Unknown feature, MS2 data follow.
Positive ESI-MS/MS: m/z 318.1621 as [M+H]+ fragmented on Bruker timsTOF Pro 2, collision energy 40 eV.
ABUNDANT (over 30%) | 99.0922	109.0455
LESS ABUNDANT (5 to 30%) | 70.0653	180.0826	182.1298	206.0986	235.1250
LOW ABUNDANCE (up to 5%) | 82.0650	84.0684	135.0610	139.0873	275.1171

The [M+H]+ assignment implies a neutral mass of 318.1621 - 1.0073 = 317.1548 Da.
31 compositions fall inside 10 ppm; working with C17H20FN3O2 (+2.7 ppm; RDBE 9).
Breaking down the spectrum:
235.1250 C13H16FN2O+, loss of C4H5NO
206.0986 C12H13FNO+, loss of C5H8N2O
180.0826 C10H11FNO+, loss of C7H10N2O
109.0455 C7H6F+, loss of C10H15N3O2; fluorobenzyl
99.0922 C5H11N2+, loss of C12H10FNO2
84.0684 C4H8N2+, loss of C13H13FNO2
70.0653 C4H8N+, loss of C13H13FN2O2
Conclusion: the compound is Cc1cc(CN2CCN(C(=O)Cc3ccc(F)cc3)CC2)no1, formula C17H20FN3O2.
